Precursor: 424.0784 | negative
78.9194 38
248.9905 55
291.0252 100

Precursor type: [M-H]-. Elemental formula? C20H20BrN5O. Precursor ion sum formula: C20H19BrN5O-. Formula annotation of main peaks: 291.0252 C12H12BrN4-; 78.9194 Br-. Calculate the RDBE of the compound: 13. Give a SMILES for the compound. Cc1ccccc1NC(=O)N1CCn2c(Cc3cccc(Br)c3)nnc2C1. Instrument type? Bruker timsTOF Pro 2. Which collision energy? 40 eV. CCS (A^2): 195.4.
